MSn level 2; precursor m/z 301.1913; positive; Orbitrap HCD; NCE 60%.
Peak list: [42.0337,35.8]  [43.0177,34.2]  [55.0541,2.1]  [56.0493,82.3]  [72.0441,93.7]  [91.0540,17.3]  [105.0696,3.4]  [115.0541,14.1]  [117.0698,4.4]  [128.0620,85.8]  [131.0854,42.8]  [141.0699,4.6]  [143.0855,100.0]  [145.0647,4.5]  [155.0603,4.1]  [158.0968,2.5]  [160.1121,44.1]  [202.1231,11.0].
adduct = [M+H]+
candidate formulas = C9H26FN6O2P (+0.4 ppm), C18H24N2O2 (+0.8 ppm), C15H28ClF3 (+2.9 ppm), C15H25FN2O3 (-3.0 ppm); 10 CHNOPSFCl formulas within 5 ppm
formula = C18H24N2O2
groups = amide, benzene ring, piperidine
smiles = CC(=O)N1CCC(C(=O)NC2CCC2)(c2ccccc2)CC1
